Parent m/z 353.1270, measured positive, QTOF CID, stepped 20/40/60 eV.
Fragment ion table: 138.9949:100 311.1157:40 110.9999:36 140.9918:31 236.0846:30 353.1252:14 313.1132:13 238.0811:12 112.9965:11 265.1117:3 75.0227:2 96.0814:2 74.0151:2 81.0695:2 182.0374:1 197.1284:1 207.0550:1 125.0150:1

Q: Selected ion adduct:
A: [M+H]+
Q: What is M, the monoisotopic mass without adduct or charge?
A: 352.1190
Q: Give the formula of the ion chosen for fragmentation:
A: C17H22ClN2O4+
Q: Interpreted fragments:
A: 311.1157 C15H20ClN2O3+, 236.0846 C13H15ClNO+, 138.9949 C7H4ClO+, 110.9999 C6H4Cl+
Q: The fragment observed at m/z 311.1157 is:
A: C15H20ClN2O3+
Q: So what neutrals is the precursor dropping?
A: C2H2O (ketene) to 311.1157
Q: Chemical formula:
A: C17H21ClN2O4
Q: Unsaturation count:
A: 8
Q: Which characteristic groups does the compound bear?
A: carboxylic acid, amide, benzene ring, aryl chloride
Q: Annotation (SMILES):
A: CC(=O)N(CC(=O)O)C1CCCN(C(=O)c2cccc(Cl)c2)CC1
